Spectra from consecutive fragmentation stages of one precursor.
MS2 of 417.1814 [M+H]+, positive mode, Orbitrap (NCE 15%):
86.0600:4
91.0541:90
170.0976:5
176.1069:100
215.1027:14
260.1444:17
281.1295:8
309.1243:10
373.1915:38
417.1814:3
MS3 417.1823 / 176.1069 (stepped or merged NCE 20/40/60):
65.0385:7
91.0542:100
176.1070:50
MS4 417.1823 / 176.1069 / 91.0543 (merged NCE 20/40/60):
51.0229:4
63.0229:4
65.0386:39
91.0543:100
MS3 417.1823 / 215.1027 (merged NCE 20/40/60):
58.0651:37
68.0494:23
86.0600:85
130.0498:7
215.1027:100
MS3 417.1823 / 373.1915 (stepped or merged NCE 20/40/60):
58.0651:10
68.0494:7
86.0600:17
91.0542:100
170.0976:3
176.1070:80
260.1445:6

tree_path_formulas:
C22H26FN2O5+, minus C11H12FNO4 gives C11H14NO+, minus C4H7NO gives C7H7+
C22H26FN2O5+, minus C13H11FO gives C9H15N2O4+
C22H26FN2O5+, minus CO2 gives C21H26FN2O3+
Question: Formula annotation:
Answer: C22H25FN2O5
Question: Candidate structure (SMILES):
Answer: CN(CCOc1ccccc1F)C(=O)C1CC(O)CN1C(=O)OCc1ccccc1
